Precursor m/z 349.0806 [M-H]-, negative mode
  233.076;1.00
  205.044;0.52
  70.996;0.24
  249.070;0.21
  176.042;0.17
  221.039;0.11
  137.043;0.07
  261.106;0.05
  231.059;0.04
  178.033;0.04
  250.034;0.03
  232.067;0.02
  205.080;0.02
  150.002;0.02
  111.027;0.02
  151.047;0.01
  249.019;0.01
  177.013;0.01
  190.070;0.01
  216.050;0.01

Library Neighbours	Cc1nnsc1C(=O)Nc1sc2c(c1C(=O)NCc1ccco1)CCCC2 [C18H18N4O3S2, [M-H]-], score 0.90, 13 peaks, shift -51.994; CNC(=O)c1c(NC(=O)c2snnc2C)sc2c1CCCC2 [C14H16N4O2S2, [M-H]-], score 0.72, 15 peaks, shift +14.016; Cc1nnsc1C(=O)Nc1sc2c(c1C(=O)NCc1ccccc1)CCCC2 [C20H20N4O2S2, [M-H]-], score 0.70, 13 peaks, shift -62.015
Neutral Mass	350.0871
Candidate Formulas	C9H24Cl2N6S2 (-0.6 ppm), C16H24Cl2O2S (+1.3 ppm), C15H18N4O2S2 (+2.2 ppm), C26H10N2 (+9.9 ppm); 117 CHNOPSFCl formulas within 10 ppm
Formula	C15H18N4O2S2
Fragments	249.070 C12H13N2O2S-; 233.076 C12H13N2OS-; 231.059 C12H11N2OS-; 221.039 C10H9N2O2S-; 205.044 C10H9N2OS-; 178.033 C9H8NOS-; 176.042 C9H8N2S-; 137.043 C8H9S-
Groups	amide, thiophene
Smiles	n1nc(C)c(C(=O)Nc2sc3c(c2C(=O)NCC)CCCC3)s1
Name	N-[3-(ethylcarbamoyl)-4,5,6,7-tetrahydro-1-benzothiophen-2-yl]-4-methyl-1,2,3-thiadiazole-5-carboxamide
Instrument	Bruker timsTOF Pro 2
Collision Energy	40 eV
Ccs	181.3
